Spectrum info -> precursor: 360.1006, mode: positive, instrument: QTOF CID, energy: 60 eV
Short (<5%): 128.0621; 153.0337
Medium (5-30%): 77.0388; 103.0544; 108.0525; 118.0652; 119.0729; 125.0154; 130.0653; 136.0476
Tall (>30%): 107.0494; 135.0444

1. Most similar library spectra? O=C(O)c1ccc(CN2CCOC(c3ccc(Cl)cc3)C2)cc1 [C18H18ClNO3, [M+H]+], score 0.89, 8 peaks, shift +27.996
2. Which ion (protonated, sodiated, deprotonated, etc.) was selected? [M+H]+
3. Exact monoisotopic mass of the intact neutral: 359.0924
4. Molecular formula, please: C19H18ClNO4
5. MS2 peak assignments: 135.0444 C8H7O2+; 107.0494 C7H7O+; 77.0388 C6H5+
6. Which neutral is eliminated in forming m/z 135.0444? C11H12ClNO2
7. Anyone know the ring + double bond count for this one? 11
8. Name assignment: 4-{2-[2-(3-chlorophenyl)morpholin-4-yl]-2-oxoethyl}benzoic acid
9. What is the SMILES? O=C(O)c1ccc(CC(=O)N2CCOC(c3cccc(Cl)c3)C2)cc1
